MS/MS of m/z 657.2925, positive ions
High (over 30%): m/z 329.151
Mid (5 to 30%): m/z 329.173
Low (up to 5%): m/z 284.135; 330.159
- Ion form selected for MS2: [2M+H]+
- Molecular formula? C18H20N2O4
- Which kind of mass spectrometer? Bruker timsTOF Pro 2
- Energy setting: 20 eV
- CCS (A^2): 234.4
